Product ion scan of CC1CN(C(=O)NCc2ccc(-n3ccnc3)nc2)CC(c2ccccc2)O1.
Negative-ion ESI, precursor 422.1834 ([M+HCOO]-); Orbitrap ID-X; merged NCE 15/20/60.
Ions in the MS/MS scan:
44.9977 (34)
119.0497 (7)
132.0813 (22)
144.0560 (7)
176.1074 (23)
199.0619 (29)
256.1198 (3)
376.1776 (100)
